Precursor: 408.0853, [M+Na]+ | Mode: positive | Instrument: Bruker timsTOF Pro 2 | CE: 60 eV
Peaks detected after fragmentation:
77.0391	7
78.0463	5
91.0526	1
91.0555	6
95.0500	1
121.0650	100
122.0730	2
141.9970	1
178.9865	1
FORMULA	C18H18F3NO3S
SMILES	COc1ccc(CN(C2CC2)S(=O)(=O)c2ccccc2C(F)(F)F)cc1
